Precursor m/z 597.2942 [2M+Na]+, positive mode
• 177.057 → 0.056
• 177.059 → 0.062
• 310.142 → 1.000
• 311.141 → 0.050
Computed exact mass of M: 287.1521
What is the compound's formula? C17H21NO3
What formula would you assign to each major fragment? 310.142 C17H21NNaO3+, 177.057 C10H9O3+
Propose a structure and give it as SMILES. O=C(NCC1CC=CCC1)c1ccc2c(c1)OCCCO2
MS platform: Bruker timsTOF Pro 2
Which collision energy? 60 eV
CCS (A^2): 257.1
